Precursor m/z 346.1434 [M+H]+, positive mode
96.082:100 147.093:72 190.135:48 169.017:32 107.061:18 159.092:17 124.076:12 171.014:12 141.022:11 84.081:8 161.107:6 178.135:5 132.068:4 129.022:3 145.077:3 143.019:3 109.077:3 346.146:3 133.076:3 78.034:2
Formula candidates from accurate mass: C17H20ClN5O (+1.4 ppm), C14H21ClFN5O2 (-1.9 ppm), C9H24ClN7O3S (+3.3 ppm), C19H20FNO4 (-4.4 ppm); 65 CHNOPSFCl formulas within 10 ppm
Formula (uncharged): C17H20ClN5O
Interpreted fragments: 190.135 C11H16N3+; 169.017 C7H6ClN2O+; 159.092 C10H11N2+; 141.022 C6H6ClN2+; 124.076 C7H10NO+; 107.061 C6H7N2+; 96.082 C6H10N+; 84.081 C5H10N+
Tentative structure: n1ccccc1NCC1CCN(CC(=O)Nc2ccc(Cl)cn2)C1
Instrument: Bruker timsTOF Pro 2
CE: 40 eV
CCS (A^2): 183.1
